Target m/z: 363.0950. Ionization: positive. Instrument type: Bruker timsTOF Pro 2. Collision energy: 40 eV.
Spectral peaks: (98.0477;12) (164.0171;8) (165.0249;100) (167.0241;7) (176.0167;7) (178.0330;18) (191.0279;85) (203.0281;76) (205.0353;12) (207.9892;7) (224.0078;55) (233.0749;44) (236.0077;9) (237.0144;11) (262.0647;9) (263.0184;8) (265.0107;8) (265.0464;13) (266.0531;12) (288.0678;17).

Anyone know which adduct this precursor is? [M+H]+. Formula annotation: C16H18N4O2S2. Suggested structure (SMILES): CCCn1c(SCc2nnc(C)o2)nc2sc3c(c2c1=O)CCC3.
